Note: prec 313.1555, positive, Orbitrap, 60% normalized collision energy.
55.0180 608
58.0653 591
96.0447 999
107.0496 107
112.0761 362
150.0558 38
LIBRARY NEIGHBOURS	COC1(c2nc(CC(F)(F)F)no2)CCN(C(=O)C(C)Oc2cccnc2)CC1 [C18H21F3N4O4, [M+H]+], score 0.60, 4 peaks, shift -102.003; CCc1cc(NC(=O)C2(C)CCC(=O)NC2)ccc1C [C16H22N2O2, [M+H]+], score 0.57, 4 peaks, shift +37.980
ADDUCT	[M+H]+
CANDIDATE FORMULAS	C11H20N8OS (+0.5 ppm), C9H22FN6O3P (+2.3 ppm), C18H20N2O3 (+2.7 ppm), C16H22F2N2S (+3.4 ppm), C9H25N6O2PS (-4.8 ppm); 18 CHNOPSFCl formulas within 5 ppm
FORMULA	C18H20N2O3
PRECURSOR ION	C18H21N2O3+
GROUPS	amide, benzene ring, pyridine
SMILES	CC1CN(C(=O)CCn2ccccc2=O)Cc2ccccc2O1
